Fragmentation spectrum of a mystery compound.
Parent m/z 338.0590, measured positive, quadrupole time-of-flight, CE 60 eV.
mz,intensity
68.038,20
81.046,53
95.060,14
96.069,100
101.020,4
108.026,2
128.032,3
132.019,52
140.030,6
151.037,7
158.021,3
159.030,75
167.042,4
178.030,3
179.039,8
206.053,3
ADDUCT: [M+H]+
FORMULA: C12H11F4N3O2S
SMILES: CCn1cc(S(=O)(=O)Nc2ccc(F)cc2C(F)(F)F)cn1
